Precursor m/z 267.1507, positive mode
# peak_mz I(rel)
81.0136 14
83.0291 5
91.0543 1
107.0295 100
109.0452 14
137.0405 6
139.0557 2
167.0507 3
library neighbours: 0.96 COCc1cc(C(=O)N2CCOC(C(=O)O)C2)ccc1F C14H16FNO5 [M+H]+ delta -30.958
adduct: [M+H]+
neutral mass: 266.1431
formula: C14H19FN2O2
smiles: COCc1cc(C(=O)N(C)C2CCNC2)ccc1F
instrument: Bruker timsTOF Pro 2
collision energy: 60 eV
ccs: 166.3
